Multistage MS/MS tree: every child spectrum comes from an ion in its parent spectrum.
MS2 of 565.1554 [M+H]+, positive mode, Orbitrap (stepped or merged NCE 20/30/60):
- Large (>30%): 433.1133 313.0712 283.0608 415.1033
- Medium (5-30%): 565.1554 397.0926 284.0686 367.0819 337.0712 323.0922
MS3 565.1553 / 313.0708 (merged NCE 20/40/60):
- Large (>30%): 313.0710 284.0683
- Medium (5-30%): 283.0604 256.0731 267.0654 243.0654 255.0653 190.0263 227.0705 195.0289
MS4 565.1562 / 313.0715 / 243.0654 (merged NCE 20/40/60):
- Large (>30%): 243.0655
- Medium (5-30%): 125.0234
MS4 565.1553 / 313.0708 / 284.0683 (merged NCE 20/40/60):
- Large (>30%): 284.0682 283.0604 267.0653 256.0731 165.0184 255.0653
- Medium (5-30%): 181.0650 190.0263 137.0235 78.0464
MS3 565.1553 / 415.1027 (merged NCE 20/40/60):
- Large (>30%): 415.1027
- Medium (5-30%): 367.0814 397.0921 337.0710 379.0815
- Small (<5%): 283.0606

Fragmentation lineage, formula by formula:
C26H29O14+, minus C9H16O8 gives C17H13O6+, minus C3H2O2 gives C14H11O4+
C26H29O14+, minus C9H16O8 gives C17H13O6+, minus CHO gives C16H12O5+
C26H29O14+, minus C5H10O5 gives C21H19O9+
Best-fit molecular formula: C26H28O14
Class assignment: Isoflavonoid C-glycosides
Give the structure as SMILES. c1cc(O)ccc1-c1coc2c(C3OC(CO)C(O)C(OC4OCC(O)C(O)C4O)C3O)c(O)cc(O)c2c1=O
